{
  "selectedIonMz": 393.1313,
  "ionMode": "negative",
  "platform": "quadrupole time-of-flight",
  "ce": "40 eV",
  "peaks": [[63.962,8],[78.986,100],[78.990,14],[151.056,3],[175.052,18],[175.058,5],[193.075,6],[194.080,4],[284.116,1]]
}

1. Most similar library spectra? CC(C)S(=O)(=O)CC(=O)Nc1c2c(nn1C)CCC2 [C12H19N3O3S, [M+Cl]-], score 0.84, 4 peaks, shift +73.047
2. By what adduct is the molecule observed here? [M+HCOO]-
3. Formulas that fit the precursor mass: C15H22F2N2O3S (+3.4 ppm), C17H20F4O3 (-5.1 ppm), C12H20F4N2O5 (+6.5 ppm); 83 CHNOPSFCl formulas within 10 ppm
4. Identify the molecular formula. C15H22F2N2O3S
5. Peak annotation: 78.986 CH3O2S-, 63.962 O2S-
6. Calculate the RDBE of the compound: 5
7. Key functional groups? sulfone, urea, benzene ring, aryl fluoride
8. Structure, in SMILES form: C(CS(C)(=O)=O)C(C)NC(=O)NC(CC)c1ccc(F)cc1F
9. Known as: 1-[1-(2,4-difluorophenyl)propyl]-3-(4-methanesulfonylbutan-2-yl)urea
